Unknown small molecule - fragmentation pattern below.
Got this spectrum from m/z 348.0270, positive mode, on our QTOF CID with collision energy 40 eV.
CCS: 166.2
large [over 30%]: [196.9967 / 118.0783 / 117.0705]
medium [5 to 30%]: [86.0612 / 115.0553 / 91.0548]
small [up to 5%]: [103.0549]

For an [M+H]+ ion, the uncharged species has mass 348.0270 - 1.0073 = 347.0197 Da.
Allowing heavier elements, C13H18BrNO3S fits at +1.9 ppm (RDBE 5).
Working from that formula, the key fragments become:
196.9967 C9H10Br+, loss of C4H9NO3S
118.0783 C9H10+, loss of C4H9BrNO3S
117.0705 C9H9+, loss of C4H10BrNO3S
115.0553 C9H7+, loss of C4H12BrNO3S
86.0612 C4H8NO+, loss of C9H11BrO2S
Substructure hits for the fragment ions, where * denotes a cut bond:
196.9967 *c1c(C)cc(C)c(Br)c1C
118.0783 *c1c(C)cc(C)c(*)c1C
117.0705 *c1c(C)cc(C)c(*)c1C
115.0553 *c1c(C)cc(C)c(*)c1C
ID: Cc1cc(C)c(S(=O)(=O)N2CCOCC2)c(C)c1Br  FORMULA: C13H18BrNO3S
